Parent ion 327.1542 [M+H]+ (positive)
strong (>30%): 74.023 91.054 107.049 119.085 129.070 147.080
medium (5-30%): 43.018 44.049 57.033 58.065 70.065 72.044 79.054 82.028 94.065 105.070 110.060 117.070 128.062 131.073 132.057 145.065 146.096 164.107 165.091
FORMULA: C15H22N2O6
FRAGMENTS: 147.080 C10H11O+; 129.070 C10H9+; 119.085 C9H11+; 107.049 C7H7O+; 91.054 C7H7+
CLASS: Organic acids and derivatives > Carboxylic acids and derivatives > Amino acids, peptides, and analogues
SMILES: CC(NC(=O)C(N)CC(O)C(=O)O)C(O)C12CC1CC=CC2=O
INSTRUMENT: Orbitrap ID-X
COLLISION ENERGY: NCE 60
